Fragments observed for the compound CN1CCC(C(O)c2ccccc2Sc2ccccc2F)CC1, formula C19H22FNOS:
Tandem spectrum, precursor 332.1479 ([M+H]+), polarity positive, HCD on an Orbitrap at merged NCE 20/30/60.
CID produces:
intense, above 30% of base peak: 44.0492 [C2H6N+], 70.0646 [C4H8N+], 314.1373 [C19H21FNS+], 332.1477 [C19H23FNOS+]
moderate, 5-30%: 42.0336 [C2H4N+], 96.0802 [C6H10N+], 129.0694 [C10H9+], 215.0325 [C13H8FS+]
faint, below 5%: 58.0646 [C3H8N+], 82.0647 [C5H8N+], 98.0959 [C6H12N+], 128.0616 [C10H8+], 130.0772 [C10H10+], 143.0852 [C11H11+], 144.0931 [C11H12+], 147.0258 [C9H7S+]
